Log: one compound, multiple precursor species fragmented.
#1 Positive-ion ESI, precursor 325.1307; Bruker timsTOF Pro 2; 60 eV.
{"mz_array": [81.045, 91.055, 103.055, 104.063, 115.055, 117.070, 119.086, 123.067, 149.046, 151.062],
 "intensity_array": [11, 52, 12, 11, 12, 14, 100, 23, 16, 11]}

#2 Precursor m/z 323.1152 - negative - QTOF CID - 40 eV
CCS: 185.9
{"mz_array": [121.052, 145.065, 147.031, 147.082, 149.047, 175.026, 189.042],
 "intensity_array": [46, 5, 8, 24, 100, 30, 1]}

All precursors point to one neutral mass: 324.1234 from 325.1307 as [M+H]+, 324.1225 from 323.1152 as [M-H]-.
From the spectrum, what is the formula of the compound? C17H16N4O3
Annotated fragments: from the [M-H]- precursor, 175.026 C7H3N4O2-; 149.047 C6H5N4O-; 147.082 C10H11O-; 147.031 C6H3N4O-; 121.052 C5H5N4-
Give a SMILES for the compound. [nH]1c(NC(=O)C2Cc3cc(C)c(C)cc3O2)nnc1-c1ccoc1
